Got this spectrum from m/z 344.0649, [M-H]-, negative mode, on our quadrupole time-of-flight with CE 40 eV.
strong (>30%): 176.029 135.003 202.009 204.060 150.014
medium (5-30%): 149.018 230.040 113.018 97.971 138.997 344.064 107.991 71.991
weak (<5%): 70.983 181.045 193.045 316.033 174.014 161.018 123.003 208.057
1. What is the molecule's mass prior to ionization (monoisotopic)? 345.0718
2. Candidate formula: C15H15N5OS2
3. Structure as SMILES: C1CC(C(=O)Nc2csnc2C)N(c2ncnc3sccc23)C1
